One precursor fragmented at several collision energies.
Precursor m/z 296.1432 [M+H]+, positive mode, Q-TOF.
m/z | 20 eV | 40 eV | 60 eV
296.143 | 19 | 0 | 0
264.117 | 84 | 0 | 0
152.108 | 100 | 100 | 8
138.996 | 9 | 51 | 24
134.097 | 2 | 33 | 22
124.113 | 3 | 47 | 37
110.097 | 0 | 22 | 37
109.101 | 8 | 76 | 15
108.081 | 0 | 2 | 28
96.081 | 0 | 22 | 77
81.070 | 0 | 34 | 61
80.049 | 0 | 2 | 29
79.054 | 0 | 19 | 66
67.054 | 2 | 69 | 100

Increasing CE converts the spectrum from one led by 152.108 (C9H14NO+) to one led by 67.054 (C5H7+).
Question: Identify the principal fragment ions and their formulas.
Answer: 264.117 C13H18N3OS+, 152.108 C9H14NO+, 138.996 C5H3N2OS+, 134.097 C9H12N+, 124.113 C8H14N+, 110.097 C7H12N+, 109.101 C8H13+, 108.081 C7H10N+
Question: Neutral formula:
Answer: C14H21N3O2S
Question: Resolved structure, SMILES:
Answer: COCc1csc(NC(=O)N2CCCC2C2CCC2)n1
